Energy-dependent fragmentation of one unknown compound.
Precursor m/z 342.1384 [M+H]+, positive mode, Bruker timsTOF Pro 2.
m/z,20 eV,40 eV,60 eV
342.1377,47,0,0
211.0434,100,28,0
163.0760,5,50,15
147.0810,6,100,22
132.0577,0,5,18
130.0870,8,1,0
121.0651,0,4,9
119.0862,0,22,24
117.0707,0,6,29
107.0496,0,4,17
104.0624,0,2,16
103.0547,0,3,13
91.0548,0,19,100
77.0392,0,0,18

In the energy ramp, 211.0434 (C10H11O3S+) starts as the base peak and 91.0548 (C7H7+) ends as it.
Fragments	211.0434 C10H11O3S+, 147.0810 C10H11O+, 132.0577 C9H8O+, 119.0862 C9H11+, 117.0707 C9H9+, 107.0496 C7H7O+, 104.0624 C8H8+, 103.0547 C8H7+
Formula	C16H23NO5S
Smiles	COCC1CN(S(=O)(=O)c2ccc3c(c2)CC(C)(C)O3)CCO1
